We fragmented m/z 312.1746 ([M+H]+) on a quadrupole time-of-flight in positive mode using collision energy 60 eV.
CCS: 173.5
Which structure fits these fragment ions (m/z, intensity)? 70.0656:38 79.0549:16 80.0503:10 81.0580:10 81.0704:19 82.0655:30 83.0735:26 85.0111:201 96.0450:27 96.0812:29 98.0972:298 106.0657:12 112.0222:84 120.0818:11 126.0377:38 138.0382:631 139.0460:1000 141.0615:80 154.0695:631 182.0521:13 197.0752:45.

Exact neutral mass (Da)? 311.1667. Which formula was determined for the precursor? C15H26N3O2S+. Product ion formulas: 197.0752 C9H13N2OS+; 154.0695 C8H12NS+; 141.0615 C7H11NS+; 139.0460 C7H9NS+; 138.0382 C7H8NS+; 126.0377 C6H8NS+; 112.0222 C5H6NS+; 98.0972 C6H12N+. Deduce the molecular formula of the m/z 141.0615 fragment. C7H11NS+. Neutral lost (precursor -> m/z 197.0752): C6H13NO. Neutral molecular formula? C15H25N3O2S. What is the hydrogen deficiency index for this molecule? 5. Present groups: alcohol; urea; piperidine; thiazole. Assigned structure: CC(C)c1nc(CCNC(=O)N2CCCC(C)(O)C2)cs1.
